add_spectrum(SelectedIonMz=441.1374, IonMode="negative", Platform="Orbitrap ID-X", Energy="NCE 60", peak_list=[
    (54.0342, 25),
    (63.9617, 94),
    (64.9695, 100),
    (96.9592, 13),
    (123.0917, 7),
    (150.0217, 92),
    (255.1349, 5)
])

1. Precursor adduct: [M+Cl]-
2. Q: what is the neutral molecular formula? C19H26N4O4S
3. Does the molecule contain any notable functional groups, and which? amide, sulfonamide, benzene ring, morpholine, pyrazole
4. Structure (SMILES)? CCCc1cc(C(=O)Nc2ccc(CS(=O)(=O)N3CCOCC3)cc2)n(C)n1
